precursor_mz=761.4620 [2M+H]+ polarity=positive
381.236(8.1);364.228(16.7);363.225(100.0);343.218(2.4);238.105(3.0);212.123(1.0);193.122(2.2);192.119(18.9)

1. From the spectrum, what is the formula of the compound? C21H30F2N2O2
2. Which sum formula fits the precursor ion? C42H61F4N4O4+
3. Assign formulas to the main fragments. 363.225 C21H29F2N2O+, 192.119 C12H15FN+
4. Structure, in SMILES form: CCC1(O)CCC(NC(=O)N2CCC(C(F)c3ccccc3F)CC2)CC1
5. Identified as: N-(4-ethyl-4-hydroxycyclohexyl)-4-[fluoro(2-fluorophenyl)methyl]piperidine-1-carboxamide
6. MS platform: Bruker timsTOF Pro 2
7. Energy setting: 40 eV
8. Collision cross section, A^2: 289.0
